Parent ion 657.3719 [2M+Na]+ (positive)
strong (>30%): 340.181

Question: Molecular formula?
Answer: C15H25F2N3O2
Question: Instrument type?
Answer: Bruker timsTOF Pro 2
Question: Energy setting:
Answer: 40 eV
Question: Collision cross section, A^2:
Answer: 251.4
